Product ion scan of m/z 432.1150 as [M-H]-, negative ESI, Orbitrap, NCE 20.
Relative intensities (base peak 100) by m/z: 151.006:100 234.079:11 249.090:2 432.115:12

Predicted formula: C19H18ClF2N7O. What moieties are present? tertiary amine, urea, benzene ring, piperazine, aryl fluoride, aryl chloride. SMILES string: O=C(Nc1c(F)cccc1F)N1CCN(Cc2nnnn2-c2ccc(Cl)cc2)CC1.
